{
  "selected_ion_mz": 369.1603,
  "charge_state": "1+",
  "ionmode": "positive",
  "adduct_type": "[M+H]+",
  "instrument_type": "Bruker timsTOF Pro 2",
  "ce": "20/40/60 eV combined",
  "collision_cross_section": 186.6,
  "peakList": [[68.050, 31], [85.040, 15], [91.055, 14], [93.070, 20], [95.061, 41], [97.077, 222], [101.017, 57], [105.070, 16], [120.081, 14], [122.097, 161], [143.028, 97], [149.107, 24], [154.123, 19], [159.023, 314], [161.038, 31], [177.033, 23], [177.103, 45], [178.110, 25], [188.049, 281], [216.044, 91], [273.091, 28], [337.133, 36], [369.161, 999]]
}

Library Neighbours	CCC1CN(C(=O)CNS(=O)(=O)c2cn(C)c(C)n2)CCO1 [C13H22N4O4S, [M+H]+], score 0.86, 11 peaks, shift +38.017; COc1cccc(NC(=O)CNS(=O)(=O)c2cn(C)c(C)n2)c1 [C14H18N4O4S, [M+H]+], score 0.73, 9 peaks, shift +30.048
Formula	C16H24N4O4S
Fragments	177.103 C10H13N2O+, 143.028 C5H7N2OS+, 122.097 C8H12N+, 101.017 C3H5N2S+, 97.077 C5H9N2+
Smiles	COC1C2CC3CN(C(=O)CNS(=O)(=O)c4cn(C)c(C)n4)C1C3C2
